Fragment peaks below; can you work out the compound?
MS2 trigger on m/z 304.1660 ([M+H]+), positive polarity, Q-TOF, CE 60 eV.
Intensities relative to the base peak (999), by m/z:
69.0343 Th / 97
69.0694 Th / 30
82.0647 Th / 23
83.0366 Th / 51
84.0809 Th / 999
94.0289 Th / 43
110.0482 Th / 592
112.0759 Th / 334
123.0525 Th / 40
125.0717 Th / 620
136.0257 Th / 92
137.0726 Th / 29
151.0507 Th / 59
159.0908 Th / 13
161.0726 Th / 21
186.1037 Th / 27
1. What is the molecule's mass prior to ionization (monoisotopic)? 303.1583
2. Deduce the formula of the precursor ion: C16H22N3O3+
3. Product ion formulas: 125.0717 C6H9N2O+; 110.0482 C5H6N2O+; 84.0809 C5H10N+
4. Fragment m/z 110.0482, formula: C5H6N2O+
5. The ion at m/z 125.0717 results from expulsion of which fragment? C10H13NO2
6. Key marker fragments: 84.0809 = tetrahydropyridinium (piperidine type)
7. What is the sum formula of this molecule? C16H21N3O3
8. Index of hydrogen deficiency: 8
9. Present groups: amide; methoxy; pyridine; piperidine
10. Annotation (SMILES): c1cc(OC)c(NC(=O)C2CCCN(C(=O)C3CC3)C2)cn1
11. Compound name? 1-cyclopropanecarbonyl-N-(4-methoxypyridin-3-yl)piperidine-3-carboxamide
